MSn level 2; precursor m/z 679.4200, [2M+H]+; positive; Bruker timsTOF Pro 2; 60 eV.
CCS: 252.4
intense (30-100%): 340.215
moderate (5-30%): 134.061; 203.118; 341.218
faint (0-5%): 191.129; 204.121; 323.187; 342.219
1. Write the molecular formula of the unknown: C19H25N5O
2. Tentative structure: n1nc(C2CCCC2)n2c1C(C)N(Cc1ccc(C(N)=O)cc1)CC2
3. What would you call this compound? 4-({3-cyclopentyl-8-methyl-5H,6H,7H,8H-[1,2,4]triazolo[4,3-a]pyrazin-7-yl}methyl)benzamide
